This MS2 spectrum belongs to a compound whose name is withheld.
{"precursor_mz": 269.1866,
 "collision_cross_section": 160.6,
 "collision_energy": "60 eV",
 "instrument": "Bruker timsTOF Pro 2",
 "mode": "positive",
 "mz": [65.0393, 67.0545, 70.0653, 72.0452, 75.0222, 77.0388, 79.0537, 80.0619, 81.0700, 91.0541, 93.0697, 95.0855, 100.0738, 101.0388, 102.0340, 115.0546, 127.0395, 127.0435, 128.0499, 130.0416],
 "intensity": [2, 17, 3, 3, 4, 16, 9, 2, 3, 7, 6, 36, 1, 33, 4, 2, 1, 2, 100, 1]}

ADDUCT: [M+H]+
FORMULA: C14H24N2O3
SMILES: C1CCCC(C(O)C(=O)N2CCCN(C)C(=O)C2)C1
